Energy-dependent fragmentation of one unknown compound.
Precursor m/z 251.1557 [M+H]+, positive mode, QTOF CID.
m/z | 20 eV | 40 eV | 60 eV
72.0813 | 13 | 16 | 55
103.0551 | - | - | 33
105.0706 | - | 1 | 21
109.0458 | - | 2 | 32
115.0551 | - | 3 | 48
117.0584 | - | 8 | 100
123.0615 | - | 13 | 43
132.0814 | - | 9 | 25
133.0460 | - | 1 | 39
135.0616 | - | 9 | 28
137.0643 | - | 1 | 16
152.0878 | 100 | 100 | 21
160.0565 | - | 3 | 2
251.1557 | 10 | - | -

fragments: 152.0878 C9H11FN+, 137.0643 C8H8FN+, 135.0616 C9H8F+, 133.0460 C9H6F+, 123.0615 C8H8F+, 109.0458 C7H6F+, 72.0813 C4H10N+
formula: C14H19FN2O
smiles: CC(C)C(N)C(=O)N1CCc2c(F)cccc2C1
